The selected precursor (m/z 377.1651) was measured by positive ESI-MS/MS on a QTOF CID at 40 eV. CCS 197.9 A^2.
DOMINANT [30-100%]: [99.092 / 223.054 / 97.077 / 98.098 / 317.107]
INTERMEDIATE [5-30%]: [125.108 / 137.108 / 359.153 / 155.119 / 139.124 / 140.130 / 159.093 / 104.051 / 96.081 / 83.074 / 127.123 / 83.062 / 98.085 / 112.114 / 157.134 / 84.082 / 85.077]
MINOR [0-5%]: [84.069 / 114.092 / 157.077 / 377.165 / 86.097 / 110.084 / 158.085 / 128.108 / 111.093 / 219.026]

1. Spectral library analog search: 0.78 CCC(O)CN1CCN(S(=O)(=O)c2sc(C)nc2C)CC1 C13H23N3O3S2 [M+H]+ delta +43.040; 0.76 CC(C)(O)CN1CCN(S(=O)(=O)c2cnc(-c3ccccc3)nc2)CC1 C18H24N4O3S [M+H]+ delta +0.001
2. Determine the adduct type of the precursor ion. [M+H]+
3. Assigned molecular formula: C18H24N4O3S
4. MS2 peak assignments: 359.153 C18H23N4O2S+, 317.107 C15H17N4O2S+, 155.119 C8H15N2O+, 137.108 C8H13N2+, 125.108 C7H13N2+, 99.092 C5H11N2+, 98.098 C6H12N+, 97.077 C5H9N2+
5. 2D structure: CCC(O)CN1CCN(S(=O)(=O)c2cnc(-c3ccccc3)nc2)CC1
6. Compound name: 1-{4-[(2-phenylpyrimidin-5-yl)sulfonyl]piperazin-1-yl}butan-2-ol
